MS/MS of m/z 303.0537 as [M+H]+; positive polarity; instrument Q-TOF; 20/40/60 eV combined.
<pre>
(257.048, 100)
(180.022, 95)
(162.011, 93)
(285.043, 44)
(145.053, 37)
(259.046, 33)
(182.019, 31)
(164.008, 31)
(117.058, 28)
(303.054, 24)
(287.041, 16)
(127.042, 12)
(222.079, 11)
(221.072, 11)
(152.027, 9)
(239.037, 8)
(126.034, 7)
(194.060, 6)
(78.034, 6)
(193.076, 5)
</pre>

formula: C15H11ClN2O3
precursor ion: C15H12ClN2O3+
smiles: O=C(O)c1ccc(C(=O)N2CCc3ccc(Cl)cc32)cn1
